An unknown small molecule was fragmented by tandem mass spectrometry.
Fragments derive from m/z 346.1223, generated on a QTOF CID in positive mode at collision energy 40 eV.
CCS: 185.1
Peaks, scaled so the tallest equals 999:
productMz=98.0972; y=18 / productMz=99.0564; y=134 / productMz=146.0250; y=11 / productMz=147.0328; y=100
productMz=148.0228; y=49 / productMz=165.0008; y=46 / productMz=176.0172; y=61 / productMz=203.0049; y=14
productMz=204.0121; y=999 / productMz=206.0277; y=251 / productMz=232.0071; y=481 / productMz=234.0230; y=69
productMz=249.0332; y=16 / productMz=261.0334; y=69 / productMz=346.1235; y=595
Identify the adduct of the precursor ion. [M+H]+. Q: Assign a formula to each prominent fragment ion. 261.0334 C12H9N2O3S+; 232.0071 C11H6NO3S+; 206.0277 C10H8NO2S+; 204.0121 C10H6NO2S+; 99.0564 C4H7N2O+. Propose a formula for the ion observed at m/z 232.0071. C11H6NO3S+. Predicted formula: C17H19N3O3S. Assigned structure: CC1CC(N)CCN1C(=O)c1cnc(-c2ccc3c(c2)OCO3)s1.
